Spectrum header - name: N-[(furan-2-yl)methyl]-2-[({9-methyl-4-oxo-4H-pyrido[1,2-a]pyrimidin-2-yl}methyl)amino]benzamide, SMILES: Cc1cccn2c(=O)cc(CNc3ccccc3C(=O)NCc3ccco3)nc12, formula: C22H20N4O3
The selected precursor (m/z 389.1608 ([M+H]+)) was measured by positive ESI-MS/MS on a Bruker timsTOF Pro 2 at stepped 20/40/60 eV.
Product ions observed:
{"mz": [92.050, 120.045, 145.077, 173.072, 236.118, 264.114, 292.108, 389.161],
 "rel": [12, 11, 24, 39, 7, 8, 100, 32],
 "ion": ["C6H6N+", "C7H6NO+", "C9H9N2+", "C10H9N2O+", "C15H14N3+", "C16H14N3O+", "C17H14N3O2+", "C22H21N4O3+"]}
CCS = 188.8
